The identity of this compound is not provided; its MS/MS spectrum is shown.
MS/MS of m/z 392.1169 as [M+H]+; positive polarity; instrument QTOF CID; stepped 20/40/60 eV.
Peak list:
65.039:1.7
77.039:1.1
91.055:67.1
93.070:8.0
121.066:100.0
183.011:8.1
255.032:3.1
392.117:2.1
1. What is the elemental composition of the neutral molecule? C19H21NO6S
2. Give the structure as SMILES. COc1ccccc1CNC(=O)CCS(=O)(=O)c1ccc2c(c1)OCCO2
